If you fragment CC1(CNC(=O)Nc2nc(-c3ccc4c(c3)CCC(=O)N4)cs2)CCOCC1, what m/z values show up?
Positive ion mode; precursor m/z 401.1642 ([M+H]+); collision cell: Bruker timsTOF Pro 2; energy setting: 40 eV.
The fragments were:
95.0860:3[C7H11+] 113.0965:7[C7H13O+] 130.1235:5[C7H16NO+] 187.0875:3 204.0519:5 230.0391:3[C11H8N3OS+] 246.0703:100[C12H12N3OS+] 248.0663:6 272.0496:94[C13H10N3O2S+] 274.0464:6
CCS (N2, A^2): 204.6
